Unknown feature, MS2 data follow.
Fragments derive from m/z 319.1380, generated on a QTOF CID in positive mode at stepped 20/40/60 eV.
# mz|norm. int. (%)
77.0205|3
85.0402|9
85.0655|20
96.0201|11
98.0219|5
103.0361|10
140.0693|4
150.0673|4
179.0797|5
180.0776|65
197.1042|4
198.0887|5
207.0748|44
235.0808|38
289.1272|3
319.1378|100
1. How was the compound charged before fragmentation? [M+H]+
2. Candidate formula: C13H17F3N4O2
3. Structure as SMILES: O=C(NC(C1CC1)C(F)(F)F)c1cn(C2CCOCC2)nn1
